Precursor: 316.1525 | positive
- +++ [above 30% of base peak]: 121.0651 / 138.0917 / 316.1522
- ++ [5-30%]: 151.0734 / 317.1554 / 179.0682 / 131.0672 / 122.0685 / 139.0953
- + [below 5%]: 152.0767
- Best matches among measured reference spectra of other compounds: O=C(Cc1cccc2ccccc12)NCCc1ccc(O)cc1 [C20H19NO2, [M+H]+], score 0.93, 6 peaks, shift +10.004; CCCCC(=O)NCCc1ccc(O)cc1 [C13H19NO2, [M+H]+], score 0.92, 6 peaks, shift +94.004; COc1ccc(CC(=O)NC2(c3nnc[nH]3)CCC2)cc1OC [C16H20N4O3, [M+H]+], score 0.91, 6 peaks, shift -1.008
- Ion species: [M+H]+
- Neutral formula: C16H20F3NO2
- Which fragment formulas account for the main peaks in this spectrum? 179.0682 C8H10F3O+; 151.0734 C7H10F3+; 138.0917 C8H12NO+; 131.0672 C7H9F2+; 121.0651 C8H9O+
- Neutral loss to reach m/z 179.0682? C8H11NO
- Substructures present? amide, phenol, benzene ring, trifluoromethyl
- Structure, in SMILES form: O=C(NCCc1ccc(O)cc1)C1CCCCC1C(F)(F)F
- Which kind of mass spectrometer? Bruker timsTOF Pro 2
- Collision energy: 20 eV
- CCS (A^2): 165.6
